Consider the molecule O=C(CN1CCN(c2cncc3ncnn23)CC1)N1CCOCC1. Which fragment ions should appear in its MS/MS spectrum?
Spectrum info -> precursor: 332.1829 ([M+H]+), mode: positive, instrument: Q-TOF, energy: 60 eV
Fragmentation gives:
217.120 409 C10H13N6+
202.096 560
201.089 232 C9H9N6+
188.094 721 C9H10N5+
187.074 999 C8H7N6+
174.078 301 C8H8N5+
162.078 540 C7H8N5+
160.062 258 C7H6N5+
148.087 310 C8H10N3+
146.047 633 C6H4N5+
121.076 267 C7H9N2+
121.051 457 C5H5N4+
109.051 943
107.060 281 C6H7N2+
97.076 367 C5H9N2+
82.041 230
CCS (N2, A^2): 182.9
